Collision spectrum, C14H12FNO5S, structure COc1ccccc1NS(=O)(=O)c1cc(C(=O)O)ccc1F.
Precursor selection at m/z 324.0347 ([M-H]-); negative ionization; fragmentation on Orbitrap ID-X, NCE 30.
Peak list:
data = [(280.044, 100, "C13H11FNO3S-"), (122.060, 74, "C7H8NO-"), (186.022, 67, "C7H8NO3S-"), (265.020, 52), (157.983, 40), (216.082, 23), (111.024, 19), (82.960, 10), (200.050, 9), (324.033, 9, "C14H11FNO5S-"), (181.053, 9), (107.037, 8, "C6H5NO-")]
